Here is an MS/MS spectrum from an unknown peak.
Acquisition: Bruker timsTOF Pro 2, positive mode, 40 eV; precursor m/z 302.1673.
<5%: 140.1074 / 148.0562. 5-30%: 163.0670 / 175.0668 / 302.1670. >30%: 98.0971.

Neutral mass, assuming [M+H]+: 302.1673 - 1.0073 = 301.1600 Da.
formula_candidates=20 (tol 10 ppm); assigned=C17H20FN3O; error=+3.3 ppm; rdbe=9
Given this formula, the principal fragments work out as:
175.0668 C10H8FN2+, loss of C7H13NO
163.0670 C9H8FN2+, loss of C8H13NO
98.0971 C6H12N+, loss of C11H9FN2O
Matched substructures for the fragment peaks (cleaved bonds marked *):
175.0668 *CNc1ccnc2c(F)cccc12
163.0670 *Nc1ccnc2c(F)cccc12
98.0971 *CC1CCN(*)CC1
Taken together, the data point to CC(=O)N1CCC(CNc2ccnc3c(F)cccc23)CC1 (C17H20FN3O).
